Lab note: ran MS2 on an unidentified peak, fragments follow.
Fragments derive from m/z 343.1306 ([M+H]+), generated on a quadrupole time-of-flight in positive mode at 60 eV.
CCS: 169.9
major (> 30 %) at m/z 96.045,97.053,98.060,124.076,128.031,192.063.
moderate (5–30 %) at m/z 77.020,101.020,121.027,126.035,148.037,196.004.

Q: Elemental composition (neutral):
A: C13H21F3N2O3S
Q: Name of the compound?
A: N-{2-[cyclopropyl(ethyl)amino]ethyl}-1,1-dioxo-4-(trifluoromethyl)-1lambda6-thiolane-3-carboxamide
Q: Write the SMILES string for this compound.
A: CCN(CCNC(=O)C1CS(=O)(=O)CC1C(F)(F)F)C1CC1
